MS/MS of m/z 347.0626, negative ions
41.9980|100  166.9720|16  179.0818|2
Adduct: [M-H]-
Neutral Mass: 348.0699
Candidate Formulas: C17H17ClN2O2S (-0.1 ppm), C10H16F3N2O6P (+0.2 ppm), C12H12ClF3N6O (-4.2 ppm), C19H18Cl2O2 (+4.3 ppm), C9H15F3N4O5S (-4.7 ppm); 59 CHNOPSFCl formulas within 5 ppm
Formula: C17H17ClN2O2S
Diagnostic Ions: 41.9980 = cyanate
Groups: amide, ketone, benzene ring, thiophene, aryl chloride
Smiles: CC1(C)CC(=O)CC(=NNC(=O)c2sc3ccccc3c2Cl)C1
Name: 3-Chloro-N'-[(1Z)-3,3-dimethyl-5-oxocyclohexylidene]-1-benzothiophene-2-carbohydrazide
Instrument: Orbitrap ID-X
Collision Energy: NCE 60%
